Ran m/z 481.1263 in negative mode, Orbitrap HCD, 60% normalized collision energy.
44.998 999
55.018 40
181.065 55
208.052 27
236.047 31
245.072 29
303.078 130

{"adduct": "[M+HCOO]-", "formula": "C22H25ClO7", "fragments": "303.078 C17H16ClO3-; 55.018 C3H3O-", "name": "Ertugliflozin", "smiles": "CCOc1ccc(Cc2cc(C34OCC(CO)(O3)C(O)C(O)C4O)ccc2Cl)cc1"}
